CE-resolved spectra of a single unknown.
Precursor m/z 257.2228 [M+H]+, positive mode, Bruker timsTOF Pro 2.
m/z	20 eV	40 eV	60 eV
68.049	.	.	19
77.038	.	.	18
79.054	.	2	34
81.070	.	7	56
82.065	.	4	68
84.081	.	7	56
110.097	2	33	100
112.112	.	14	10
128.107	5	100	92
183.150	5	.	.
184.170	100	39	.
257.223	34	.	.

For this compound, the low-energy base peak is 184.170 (C11H22NO+) and the high-energy base peak is 110.097 (C7H12N+).
FORMULA	C14H28N2O2
SMILES	CC(C)COC1CCN(C(C)C(=O)N(C)C)CC1
NAME	N,N-dimethyl-2-[4-(2-methylpropoxy)piperidin-1-yl]propanamide
